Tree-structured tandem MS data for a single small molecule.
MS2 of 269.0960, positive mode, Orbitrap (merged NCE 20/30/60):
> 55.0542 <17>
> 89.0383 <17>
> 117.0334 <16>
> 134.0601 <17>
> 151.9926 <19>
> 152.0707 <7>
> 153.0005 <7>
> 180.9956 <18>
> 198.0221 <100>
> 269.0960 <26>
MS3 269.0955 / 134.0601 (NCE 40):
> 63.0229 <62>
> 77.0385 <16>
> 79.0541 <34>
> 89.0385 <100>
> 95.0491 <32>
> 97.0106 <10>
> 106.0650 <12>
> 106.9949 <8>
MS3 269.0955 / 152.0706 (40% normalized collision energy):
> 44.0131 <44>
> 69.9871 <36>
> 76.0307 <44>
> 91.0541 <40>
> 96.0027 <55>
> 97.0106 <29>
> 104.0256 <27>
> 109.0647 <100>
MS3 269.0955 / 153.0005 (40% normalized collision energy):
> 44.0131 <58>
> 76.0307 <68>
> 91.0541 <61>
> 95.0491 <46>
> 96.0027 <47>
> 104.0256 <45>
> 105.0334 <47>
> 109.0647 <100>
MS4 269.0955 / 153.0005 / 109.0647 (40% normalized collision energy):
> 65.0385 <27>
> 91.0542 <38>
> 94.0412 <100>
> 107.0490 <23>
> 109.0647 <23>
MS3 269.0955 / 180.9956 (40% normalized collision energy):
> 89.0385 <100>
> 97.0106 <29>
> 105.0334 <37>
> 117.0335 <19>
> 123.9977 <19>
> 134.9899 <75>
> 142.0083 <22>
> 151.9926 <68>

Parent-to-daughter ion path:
C12H17N2O3S+, minus C4H9NO2S gives C8H8NO+
C12H17N2O3S+, minus C5H12N2O gives C7H5O2S+
C12H17N2O3S+, minus C4H12N2 gives C8H5O3S+
Adduct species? [M+H]+
Neutral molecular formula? C12H16N2O3S
Give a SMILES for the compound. c1(S(N)(=O)=O)ccc(C)cc1C(=O)NCC1CC1
